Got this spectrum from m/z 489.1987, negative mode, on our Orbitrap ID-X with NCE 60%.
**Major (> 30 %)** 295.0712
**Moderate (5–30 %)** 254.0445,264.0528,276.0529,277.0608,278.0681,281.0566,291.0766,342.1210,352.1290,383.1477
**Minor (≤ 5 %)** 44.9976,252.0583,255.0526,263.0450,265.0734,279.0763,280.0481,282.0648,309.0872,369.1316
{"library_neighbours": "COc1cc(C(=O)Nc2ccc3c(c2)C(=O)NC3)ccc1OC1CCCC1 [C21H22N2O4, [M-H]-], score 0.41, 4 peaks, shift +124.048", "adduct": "[M+HCOO]-", "formula": "C22H28N4O6", "class": "Anthraquinones", "name": "mitoxantrone", "smiles": "Oc1ccc(O)c2c1C(=O)c1c(NCCNCCO)ccc(NCCNCCO)c1C2=O"}
